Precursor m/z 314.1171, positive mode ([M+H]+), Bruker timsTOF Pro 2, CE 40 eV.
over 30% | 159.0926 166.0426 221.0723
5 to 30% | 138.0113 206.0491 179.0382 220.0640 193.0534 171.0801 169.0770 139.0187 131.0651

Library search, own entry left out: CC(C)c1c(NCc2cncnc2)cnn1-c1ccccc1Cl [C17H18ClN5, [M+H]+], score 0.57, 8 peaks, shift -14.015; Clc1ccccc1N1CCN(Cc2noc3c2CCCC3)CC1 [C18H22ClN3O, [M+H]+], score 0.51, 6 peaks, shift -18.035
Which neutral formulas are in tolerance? C16H16ClN5 (+1.3 ppm), C12H24ClNO4S (-5.2 ppm), C9H12F5N7 (+7.6 ppm), C11H18F3N3O2S (+8.4 ppm), C13H20ClN5S (-9.5 ppm); 47 CHNOPSFCl formulas within 10 ppm
What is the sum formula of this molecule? C16H16ClN5
Predicted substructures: benzene ring; pyrazole; pyrimidine; aryl chloride
Proposed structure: CCc1c(NCc2ncccn2)cnn1-c1ccc(Cl)cc1
